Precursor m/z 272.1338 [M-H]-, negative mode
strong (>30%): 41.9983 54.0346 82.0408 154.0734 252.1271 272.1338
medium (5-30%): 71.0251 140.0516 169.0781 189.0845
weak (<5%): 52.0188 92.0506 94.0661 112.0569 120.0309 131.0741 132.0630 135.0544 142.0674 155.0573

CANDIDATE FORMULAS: C13H21ClFN3 (+1.0 ppm), C9H22F2N3O2P (-2.5 ppm), C11H17F2N5O (+3.5 ppm), C13H23NO3S (+4.4 ppm), C11H20FN5S (-4.6 ppm); 7 CHNOPSFCl formulas within 5 ppm
FORMULA: C11H17F2N5O
FRAGMENTS: 252.1271 C11H15FN5O-, 154.0734 C5H8N5O-, 82.0408 C3H4N3-, 54.0346 C3H4N-, 41.9983 CNO-
DIAGNOSTIC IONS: 41.9983 = cyanate
GROUPS: urea
SMILES: Cn1nncc1CNC(=O)NC1CCC(F)(F)CC1
NAME: 1-(4,4-difluorocyclohexyl)-3-[(1-methyl-1H-1,2,3-triazol-5-yl)methyl]urea
INSTRUMENT: Orbitrap ID-X, MSn scans merged into one pseudo-MS2
COLLISION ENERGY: merged NCE 20/30/40/60
